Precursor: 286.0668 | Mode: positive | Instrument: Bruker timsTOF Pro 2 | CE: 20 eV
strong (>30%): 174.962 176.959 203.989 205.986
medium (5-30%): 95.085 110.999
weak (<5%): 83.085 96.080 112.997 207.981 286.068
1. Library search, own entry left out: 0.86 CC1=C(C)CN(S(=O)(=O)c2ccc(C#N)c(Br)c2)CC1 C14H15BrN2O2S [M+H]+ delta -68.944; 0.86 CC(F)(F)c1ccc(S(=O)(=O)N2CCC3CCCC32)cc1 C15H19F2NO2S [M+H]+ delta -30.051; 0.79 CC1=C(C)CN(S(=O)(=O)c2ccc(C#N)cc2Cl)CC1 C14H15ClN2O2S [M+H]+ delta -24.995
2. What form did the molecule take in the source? [M+H]+
3. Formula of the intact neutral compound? C13H16ClNO2S
4. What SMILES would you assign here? CC1=C(C)CN(S(=O)(=O)c2ccc(Cl)cc2)CC1
